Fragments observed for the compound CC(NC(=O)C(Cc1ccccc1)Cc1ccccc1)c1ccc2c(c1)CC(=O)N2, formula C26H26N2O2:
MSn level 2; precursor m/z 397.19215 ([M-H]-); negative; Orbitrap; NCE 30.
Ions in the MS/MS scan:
mz	158.06047	146.06052	238.12311	397.19208
intensity	1.00	0.30	0.10	0.03
assignment	C10H8NO-	C9H8NO-	C16H16NO-	C26H25N2O2-
